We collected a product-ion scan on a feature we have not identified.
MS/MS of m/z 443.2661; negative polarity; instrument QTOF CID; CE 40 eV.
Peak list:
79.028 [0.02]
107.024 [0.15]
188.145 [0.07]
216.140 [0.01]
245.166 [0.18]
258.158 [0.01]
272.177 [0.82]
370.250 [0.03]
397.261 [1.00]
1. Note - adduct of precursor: [M+HCOO]-
2. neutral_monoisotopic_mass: 398.2682
3. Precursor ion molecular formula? C24H35N4O4-
4. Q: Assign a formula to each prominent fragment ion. 397.261 C23H33N4O2-, 272.177 C16H22N3O-, 107.024 C5H3N2O-
5. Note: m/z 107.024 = C5H3N2O-
6. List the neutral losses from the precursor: CH2O2 (formic acid from the adduct) to 397.261
7. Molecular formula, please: C23H34N4O2
8. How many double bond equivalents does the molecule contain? 9
9. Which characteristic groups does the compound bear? amide, pyrazole
10. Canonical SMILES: C1CCCCC1NC(=O)Cn1cc(C(=O)N(C)C2C3CC4CC(C3)CC2C4)cn1
